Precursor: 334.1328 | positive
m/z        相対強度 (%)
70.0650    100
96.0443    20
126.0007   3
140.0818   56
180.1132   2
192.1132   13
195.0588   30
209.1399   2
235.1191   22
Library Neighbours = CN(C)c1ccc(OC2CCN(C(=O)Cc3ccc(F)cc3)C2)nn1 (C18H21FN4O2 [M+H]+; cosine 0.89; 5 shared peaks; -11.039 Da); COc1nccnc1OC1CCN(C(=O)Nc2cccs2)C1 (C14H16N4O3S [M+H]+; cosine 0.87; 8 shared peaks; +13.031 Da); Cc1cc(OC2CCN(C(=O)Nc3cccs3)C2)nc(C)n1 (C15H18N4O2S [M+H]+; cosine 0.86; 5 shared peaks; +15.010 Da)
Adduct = [M+H]+
Formula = C15H19N5O2S
Fragments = 235.1191 C11H15N4O2+; 195.0588 C9H11N2OS+; 140.0818 C6H10N3O+; 96.0443 C5H6NO+; 70.0650 C4H8N+
Rdbe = 9
Smiles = O=C(Nc1cccs1)N1CCC(Oc2ccc(N(C)C)nn2)C1
Instrument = Orbitrap ID-X
Collision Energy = 30% (normalized)
